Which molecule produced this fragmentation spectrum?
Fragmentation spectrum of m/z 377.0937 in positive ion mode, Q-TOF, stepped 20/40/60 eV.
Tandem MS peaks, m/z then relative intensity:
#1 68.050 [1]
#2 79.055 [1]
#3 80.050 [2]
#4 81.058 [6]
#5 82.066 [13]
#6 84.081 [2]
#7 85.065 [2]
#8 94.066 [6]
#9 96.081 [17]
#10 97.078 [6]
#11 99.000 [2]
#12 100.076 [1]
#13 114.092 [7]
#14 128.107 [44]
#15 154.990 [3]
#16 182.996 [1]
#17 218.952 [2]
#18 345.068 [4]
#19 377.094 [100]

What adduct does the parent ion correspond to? [M+H]+. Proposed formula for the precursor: C15H22ClN2O5S+. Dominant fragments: 345.068 C14H18ClN2O4S+; 128.107 C7H14NO+; 114.092 C6H12NO+; 97.078 C5H9N2+; 96.081 C6H10N+; 94.066 C6H8N+; 82.066 C5H8N+; 81.058 C5H7N+. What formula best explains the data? C15H21ClN2O5S. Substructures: carboxylic acid, methoxy, tertiary amine, sulfonamide, benzene ring, pyrrolidine, aryl chloride. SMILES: COC1CC(CN(C)S(=O)(=O)c2ccc(C(=O)O)c(Cl)c2)N(C)C1. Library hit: 2-chloro-4-({[(2S,4S)-4-methoxy-1-methylpyrrolidin-2-yl]methyl}(methyl)sulfamoyl)benzoic acid.
